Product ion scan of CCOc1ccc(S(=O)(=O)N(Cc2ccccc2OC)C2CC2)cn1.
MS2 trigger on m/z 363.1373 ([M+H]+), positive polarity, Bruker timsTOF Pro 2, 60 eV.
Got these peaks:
peaks <- data.frame(mz = c(91.0544, 95.0369, 122.0603, 121.0651, 77.0262, 93.0700, 94.0661, 160.0064, 77.0387, 65.0387, 104.0497, 78.0339, 143.0035),
  I = c(100, 51, 28, 10, 5, 5, 5, 5, 4, 4, 3, 3, 2),
  assignment = c("C7H7+", "C5H5NO+", "C7H8NO+", "C8H9O+", "C5H3N+", "C7H9+", "C6H8N+", "C5H6NO3S+", "C6H5+", "C5H5+", "C7H6N+", "C5H4N+", "C5H5NO2S+"))
CCS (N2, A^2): 178.1
